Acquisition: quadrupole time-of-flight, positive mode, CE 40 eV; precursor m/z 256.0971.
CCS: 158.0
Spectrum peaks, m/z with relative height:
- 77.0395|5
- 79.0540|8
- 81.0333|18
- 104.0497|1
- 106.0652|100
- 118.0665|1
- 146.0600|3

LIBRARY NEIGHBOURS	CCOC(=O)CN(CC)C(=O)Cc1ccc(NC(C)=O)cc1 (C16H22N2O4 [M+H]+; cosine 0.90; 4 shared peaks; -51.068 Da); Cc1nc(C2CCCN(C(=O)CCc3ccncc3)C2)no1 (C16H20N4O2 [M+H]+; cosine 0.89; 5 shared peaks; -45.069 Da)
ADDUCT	[M+H-NH3]+
NEUTRAL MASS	272.1161
FORMULA	C15H16N2O3
PRECURSOR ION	C15H14NO3+
FRAGMENTS	146.0600 C9H8NO+, 106.0652 C7H8N+, 81.0333 C5H5O+, 79.0540 C6H7+, 77.0395 C6H5+
SMILES	NC(=O)C(NC(=O)CCc1ccco1)c1ccccc1
